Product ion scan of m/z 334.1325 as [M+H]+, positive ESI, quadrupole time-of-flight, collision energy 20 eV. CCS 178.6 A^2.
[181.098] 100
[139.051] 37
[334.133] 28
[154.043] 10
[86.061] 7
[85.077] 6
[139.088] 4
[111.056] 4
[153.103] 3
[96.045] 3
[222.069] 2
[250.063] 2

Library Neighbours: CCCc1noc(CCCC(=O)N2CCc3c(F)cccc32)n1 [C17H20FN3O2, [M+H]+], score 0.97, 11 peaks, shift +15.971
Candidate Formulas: C17H20ClN3O2 (+2.5 ppm), C12H25F2NO3S2 (+2.5 ppm), C12H20FN5O3S (-5.6 ppm), C10H23NO11 (-5.7 ppm), C14H21ClF5N (-9.1 ppm); 59 CHNOPSFCl formulas within 10 ppm
Formula: C17H20ClN3O2
Smiles: CCCc1noc(CCCC(=O)N2CCc3ccc(Cl)cc32)n1
